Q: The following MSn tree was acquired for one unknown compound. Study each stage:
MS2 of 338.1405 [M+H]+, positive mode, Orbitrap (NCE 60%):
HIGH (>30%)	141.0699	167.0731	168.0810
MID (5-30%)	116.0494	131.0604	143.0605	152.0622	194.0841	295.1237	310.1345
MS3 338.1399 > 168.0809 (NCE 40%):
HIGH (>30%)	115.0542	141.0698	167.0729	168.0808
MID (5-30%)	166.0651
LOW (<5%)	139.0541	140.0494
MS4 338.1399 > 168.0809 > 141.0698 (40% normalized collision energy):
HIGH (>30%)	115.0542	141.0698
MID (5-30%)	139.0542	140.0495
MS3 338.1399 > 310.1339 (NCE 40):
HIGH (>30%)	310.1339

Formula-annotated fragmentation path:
C21H16N5+ -(N2)-> C21H16N3+
Which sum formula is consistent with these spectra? C21H15N5. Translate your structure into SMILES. c1ccc(-c2ccc(-n3nnnc3-c3c[nH]c4ccccc34)cc2)cc1.
